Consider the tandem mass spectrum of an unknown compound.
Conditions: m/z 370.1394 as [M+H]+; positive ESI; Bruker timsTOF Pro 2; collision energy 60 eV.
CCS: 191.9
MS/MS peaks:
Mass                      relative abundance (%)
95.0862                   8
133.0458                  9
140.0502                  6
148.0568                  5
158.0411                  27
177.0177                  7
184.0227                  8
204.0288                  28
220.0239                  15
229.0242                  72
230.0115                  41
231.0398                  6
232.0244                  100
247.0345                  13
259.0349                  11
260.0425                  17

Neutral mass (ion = [M+H]+): 370.1394 - 1.0073 = 369.1321 Da.
Entry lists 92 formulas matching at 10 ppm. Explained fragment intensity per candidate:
C17H21F2N3O2S -0.4 ppm, 89%
C18H25FNO2PS -1.7 ppm, 89%
C20H20FN3OS +2.7 ppm, 89%
C10H18F3N9OS +3.8 ppm, 89%
Fragments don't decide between C20H20FN3OS and C17H21F2N3O2S here. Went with C20H20FN3OS (+2.7 ppm, RDBE 12).
Interpreting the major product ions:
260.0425 C13H9FN2OS+, loss of C7H12N
259.0349 C13H8FN2OS+, loss of C7H13N
247.0345 C12H8FN2OS+, loss of C8H13N
231.0398 C12H8FN2S+, loss of C8H13NO
229.0242 C12H6FN2S+, loss of C8H15NO
95.0862 C7H11+, loss of C13H10FN3OS
Spectrum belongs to rac-2-{[(1R,6R)-7-azabicyclo[4.2.0]octan-7-yl]methyl}-6-(4-fluorophenyl)-3H,4H-thieno[3,2-d]pyrimidin-4-one (C20H20FN3OS); structure given as O=c1[nH]c(CN2CC3CCCCC32)nc2cc(-c3ccc(F)cc3)sc12.
Note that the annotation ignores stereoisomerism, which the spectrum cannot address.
